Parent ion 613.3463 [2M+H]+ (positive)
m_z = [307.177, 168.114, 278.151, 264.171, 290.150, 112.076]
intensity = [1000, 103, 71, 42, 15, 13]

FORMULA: C15H22N4O3
RDBE: 7
SMILES: CC1CC(=O)NCC1C(=O)N1CCC(Cc2ncon2)CC1
INSTRUMENT: Bruker timsTOF Pro 2
COLLISION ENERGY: 40 eV
CCS: 242.8
